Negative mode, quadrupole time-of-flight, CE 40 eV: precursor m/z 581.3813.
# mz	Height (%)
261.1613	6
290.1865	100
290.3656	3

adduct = [2M-H]-
neutral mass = 291.1947
formula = C16H25N3O2
fragments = 290.1865 C16H24N3O2-; 261.1613 C15H21N2O2-
rdbe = 6
smiles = NCC(C(=O)NCc1cncc(O)c1)C1CCCCCC1
